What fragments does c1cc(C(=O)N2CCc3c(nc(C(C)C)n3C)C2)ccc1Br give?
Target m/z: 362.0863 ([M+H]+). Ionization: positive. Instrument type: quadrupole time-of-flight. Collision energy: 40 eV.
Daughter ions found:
136.100: 27 <C8H12N2+>, 151.124: 241 <C9H15N2+>, 154.950: 64 <C6H4Br+>, 163.123: 58 <C10H15N2+>, 182.945: 1000 <C7H4BrO+>, 211.971: 25 <C8H7BrNO+>, 362.087: 182 <C17H21BrN3O+>
